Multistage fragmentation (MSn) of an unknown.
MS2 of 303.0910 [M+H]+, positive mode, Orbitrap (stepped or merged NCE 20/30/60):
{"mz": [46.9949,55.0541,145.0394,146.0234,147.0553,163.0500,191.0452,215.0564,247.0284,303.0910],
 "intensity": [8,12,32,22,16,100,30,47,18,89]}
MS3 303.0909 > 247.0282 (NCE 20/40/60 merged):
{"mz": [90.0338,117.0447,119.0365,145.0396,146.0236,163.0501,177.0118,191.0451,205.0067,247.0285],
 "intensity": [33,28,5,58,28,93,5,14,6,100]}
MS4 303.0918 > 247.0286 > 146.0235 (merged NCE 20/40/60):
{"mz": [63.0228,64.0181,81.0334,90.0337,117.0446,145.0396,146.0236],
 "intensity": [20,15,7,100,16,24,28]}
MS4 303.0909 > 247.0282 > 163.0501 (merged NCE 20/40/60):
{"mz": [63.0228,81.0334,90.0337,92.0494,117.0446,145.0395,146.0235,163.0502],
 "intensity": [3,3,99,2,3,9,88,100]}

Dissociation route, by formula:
C14H15N4O2S+ -(C4H8)-> C10H7N4O2S+
Q: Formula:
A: C14H14N4O2S
Q: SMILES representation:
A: CCCCSc1nc(=O)c2nc3ccccc3c(=O)n2[nH]1
